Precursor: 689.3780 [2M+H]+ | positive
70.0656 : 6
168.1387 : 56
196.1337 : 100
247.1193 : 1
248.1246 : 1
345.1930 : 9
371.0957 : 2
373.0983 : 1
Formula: C18H24N4O3
Fragments: 345.1930 C18H25N4O3+; 196.1337 C11H18NO2+; 168.1387 C10H18NO+; 70.0656 C4H8N+
Diagnostic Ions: 70.0656 = pyrrolinium (proline/pyrrolidine immonium)
Smiles: C1CC(C(=O)Nc2ccc3[nH]c(=O)[nH]c3c2)N(C(=O)CC(C)(C)C)C1
Instrument: Bruker timsTOF Pro 2
Collision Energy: 40 eV
Ccs: 260.7
